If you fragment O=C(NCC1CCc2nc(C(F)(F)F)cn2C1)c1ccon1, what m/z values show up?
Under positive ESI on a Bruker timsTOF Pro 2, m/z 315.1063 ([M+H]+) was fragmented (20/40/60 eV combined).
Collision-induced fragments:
96.0081 8
130.0342 4
143.0423 3
149.0327 8
150.0404 12
163.0588 9
168.0499 7
169.0570 5
175.0484 4
183.0735 15
189.0640 12
203.0794 15
226.0791 13
246.0854 22
295.1002 11
315.1069 100
CCS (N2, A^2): 161.3
